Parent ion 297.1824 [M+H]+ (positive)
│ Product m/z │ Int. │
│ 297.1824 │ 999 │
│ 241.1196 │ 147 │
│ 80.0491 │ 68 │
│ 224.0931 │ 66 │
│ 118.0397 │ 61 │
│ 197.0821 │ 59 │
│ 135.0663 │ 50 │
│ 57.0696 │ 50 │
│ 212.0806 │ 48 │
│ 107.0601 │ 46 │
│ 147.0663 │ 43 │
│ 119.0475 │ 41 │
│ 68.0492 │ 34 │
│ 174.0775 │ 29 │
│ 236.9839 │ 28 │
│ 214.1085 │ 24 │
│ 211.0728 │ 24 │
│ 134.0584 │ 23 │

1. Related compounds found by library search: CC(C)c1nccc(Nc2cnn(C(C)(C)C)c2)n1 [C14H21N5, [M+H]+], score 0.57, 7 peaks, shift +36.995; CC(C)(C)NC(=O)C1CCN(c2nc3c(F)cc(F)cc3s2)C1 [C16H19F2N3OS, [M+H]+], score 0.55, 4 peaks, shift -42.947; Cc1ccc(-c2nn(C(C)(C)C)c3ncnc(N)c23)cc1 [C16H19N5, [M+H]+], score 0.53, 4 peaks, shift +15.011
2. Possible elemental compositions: C18H23F3 (-0.2 ppm), C13H29O5P (-0.5 ppm), C16H20N6 (+0.6 ppm), C15H24F4O (-4.1 ppm); 10 CHNOPSFCl formulas within 5 ppm
3. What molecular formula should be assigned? C16H20N6
4. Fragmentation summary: 241.1196 C12H13N6+; 224.0931 C12H10N5+; 118.0397 C6H4N3+
5. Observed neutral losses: C4H8 (butene) to 241.1196
6. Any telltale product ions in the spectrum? 57.0696 = butyl cation
7. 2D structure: CC(C)Cn1ncc(Nc2ncnc3[nH]ccc23)c1C1CC1
8. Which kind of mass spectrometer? Orbitrap ID-X
9. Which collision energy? stepped or merged NCE 20/45/60
